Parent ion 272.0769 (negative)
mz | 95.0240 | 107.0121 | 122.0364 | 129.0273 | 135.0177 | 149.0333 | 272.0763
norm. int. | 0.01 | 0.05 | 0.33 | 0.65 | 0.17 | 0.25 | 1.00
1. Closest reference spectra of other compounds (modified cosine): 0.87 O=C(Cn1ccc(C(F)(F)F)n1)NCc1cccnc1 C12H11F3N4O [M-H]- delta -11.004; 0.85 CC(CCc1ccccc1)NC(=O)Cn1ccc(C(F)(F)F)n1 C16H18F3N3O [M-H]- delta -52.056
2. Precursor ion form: [M-H]-
3. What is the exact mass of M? 273.0837
4. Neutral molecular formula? C10H10F3N5O
5. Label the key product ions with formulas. 149.0333 C5H4F3N2-; 135.0177 C4H2F3N2-; 129.0273 C5H3F2N2-; 122.0364 C5H4N3O-
6. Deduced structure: Cn1cc(NC(=O)Cn2ccc(C(F)(F)F)n2)cn1
7. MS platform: Bruker timsTOF Pro 2
8. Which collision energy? 20 eV
9. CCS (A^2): 169.6
